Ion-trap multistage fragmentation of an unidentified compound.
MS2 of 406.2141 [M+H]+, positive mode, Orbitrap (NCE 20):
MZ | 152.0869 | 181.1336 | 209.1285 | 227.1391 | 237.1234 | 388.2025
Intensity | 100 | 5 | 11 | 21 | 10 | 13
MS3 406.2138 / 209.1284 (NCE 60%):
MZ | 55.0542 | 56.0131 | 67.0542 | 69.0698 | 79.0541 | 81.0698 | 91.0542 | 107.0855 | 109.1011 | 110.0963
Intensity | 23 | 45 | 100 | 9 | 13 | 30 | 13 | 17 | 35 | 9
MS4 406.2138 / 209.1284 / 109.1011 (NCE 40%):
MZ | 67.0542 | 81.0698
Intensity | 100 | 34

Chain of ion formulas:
C21H29FN3O4+, minus C10H12FNO2 gives C11H17N2O2+, minus C3H4N2O2 gives C8H13+
{"formula": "C21H28FN3O4", "smiles": "CC1CC(C)CC2(C1)NC(=O)N(CC(=O)NC(C)C(O)c1ccc(F)cc1)C2=O"}
